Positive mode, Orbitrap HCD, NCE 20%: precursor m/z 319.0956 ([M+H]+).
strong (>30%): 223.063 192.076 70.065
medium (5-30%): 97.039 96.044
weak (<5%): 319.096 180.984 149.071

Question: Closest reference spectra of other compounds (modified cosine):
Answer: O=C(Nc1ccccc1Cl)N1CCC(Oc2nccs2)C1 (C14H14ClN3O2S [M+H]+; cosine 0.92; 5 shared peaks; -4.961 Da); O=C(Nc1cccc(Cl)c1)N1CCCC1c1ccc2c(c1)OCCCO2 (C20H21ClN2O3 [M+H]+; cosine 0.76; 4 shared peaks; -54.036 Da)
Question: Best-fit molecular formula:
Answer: C15H15ClN4O2
Question: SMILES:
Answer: O=C(Nc1ccc(Cl)cc1)N1CCC(Oc2ccncn2)C1
